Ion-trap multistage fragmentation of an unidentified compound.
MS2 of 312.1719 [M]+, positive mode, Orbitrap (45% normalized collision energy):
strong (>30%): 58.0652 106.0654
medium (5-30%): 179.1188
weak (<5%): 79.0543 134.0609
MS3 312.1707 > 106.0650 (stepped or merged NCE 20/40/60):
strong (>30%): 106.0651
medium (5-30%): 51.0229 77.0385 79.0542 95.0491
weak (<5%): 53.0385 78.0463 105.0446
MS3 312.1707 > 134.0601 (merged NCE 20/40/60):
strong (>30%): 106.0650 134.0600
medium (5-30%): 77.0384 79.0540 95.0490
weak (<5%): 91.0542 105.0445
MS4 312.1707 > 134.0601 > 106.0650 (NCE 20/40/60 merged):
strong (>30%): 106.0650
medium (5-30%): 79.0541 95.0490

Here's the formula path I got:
C18H22N3O2+ -(C11H14N2O2)-> C7H8N+
C18H22N3O2+ -(C10H14N2O)-> C8H8NO+ -(CO)-> C7H8N+
Question: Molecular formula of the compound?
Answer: C18H22N3O2+
Question: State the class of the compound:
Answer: Carboxylic acids and derivatives / Amino acids, peptides, and analogues
Question: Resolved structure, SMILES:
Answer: C[N+](C)(CC(=O)Nc1ccccc1)CC(=O)Nc1ccccc1
Question: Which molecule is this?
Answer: Carcainium
